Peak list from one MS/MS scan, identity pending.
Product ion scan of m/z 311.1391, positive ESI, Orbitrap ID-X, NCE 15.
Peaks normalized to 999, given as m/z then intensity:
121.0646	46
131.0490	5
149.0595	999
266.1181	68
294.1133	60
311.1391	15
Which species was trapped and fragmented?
[M+H]+
What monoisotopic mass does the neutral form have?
310.1317
Which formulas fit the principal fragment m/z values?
294.1133 C18H16NO3+; 266.1181 C17H16NO2+; 149.0595 C9H9O2+; 121.0646 C8H9O+
Which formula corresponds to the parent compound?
C18H18N2O3
Write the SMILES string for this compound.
CCOc1ccccc1C(=O)N1c2ccccc2CC1C(N)=O
